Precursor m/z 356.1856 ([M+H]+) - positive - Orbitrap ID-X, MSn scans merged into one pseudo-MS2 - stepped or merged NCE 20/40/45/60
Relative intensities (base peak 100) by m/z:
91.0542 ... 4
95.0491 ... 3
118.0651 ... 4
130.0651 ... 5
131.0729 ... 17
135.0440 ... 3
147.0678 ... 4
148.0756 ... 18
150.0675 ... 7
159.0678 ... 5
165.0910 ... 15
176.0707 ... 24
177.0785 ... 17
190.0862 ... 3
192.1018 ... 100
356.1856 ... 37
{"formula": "C21H25NO4", "groups": "methoxy; tertiary amine; benzene ring", "name": "Rotundine", "smiles": "c12cc(OC)c(OC)cc1C1Cc3ccc(OC)c(OC)c3CN1CC2", "main_family": "Papaveraceae"}
